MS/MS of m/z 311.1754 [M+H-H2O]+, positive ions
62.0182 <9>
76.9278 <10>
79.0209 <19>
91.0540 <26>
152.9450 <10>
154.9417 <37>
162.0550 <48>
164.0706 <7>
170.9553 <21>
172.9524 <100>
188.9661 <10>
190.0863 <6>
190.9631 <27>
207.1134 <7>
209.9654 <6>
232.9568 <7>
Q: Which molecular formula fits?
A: C19H24N2O3
Q: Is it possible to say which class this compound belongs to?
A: Benzene and substituted derivatives / Benzoic acids and derivatives
Q: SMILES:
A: CC(CCc1ccccc1)NCC(O)c1ccc(O)c(C(N)=O)c1
Q: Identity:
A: labetalol
Q: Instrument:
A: Orbitrap ID-X
Q: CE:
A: NCE 30
